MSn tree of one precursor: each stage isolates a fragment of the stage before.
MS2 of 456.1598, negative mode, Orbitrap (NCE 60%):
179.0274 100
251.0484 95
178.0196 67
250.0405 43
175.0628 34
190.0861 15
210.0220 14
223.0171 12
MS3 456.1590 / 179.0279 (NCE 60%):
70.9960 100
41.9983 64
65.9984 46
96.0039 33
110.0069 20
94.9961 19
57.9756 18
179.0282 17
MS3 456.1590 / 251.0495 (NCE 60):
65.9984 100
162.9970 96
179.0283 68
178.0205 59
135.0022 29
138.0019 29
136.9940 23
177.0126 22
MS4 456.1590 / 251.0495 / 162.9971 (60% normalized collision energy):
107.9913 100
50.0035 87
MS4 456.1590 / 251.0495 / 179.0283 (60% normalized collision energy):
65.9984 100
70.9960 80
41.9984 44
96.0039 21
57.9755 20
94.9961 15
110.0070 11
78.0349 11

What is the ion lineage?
C23H26N3O5S-, minus C15H19NO4 gives C8H7N2OS-
C23H26N3O5S-, minus C12H15NO2 gives C11H11N2O3S-, minus C4H8O2 gives C7H3N2OS-
C23H26N3O5S-, minus C12H15NO2 gives C11H11N2O3S-, minus C3H4O2 gives C8H7N2OS-
adduct	[M-H]-
formula	C23H27N3O5S
smiles	CCOC(=O)c1sc2nc(CN3CCc4cc(OC)c(OC)cc4C3C)[nH]c(=O)c2c1C
